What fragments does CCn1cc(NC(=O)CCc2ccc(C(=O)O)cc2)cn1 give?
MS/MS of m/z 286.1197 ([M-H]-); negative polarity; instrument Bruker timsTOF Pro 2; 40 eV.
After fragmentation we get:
81.034 22
82.042 8 C3H4N3-
103.056 84 C8H7-
108.021 100 C4H2N3O-
110.073 12 C5H8N3-
131.050 43 C9H7O-
169.077 36
214.100 56 C12H12N3O-
CCS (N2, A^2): 166.4
